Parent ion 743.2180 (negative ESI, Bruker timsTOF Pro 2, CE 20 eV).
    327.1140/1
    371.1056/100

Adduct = [2M-H]-
Formula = C19H17FN2O5
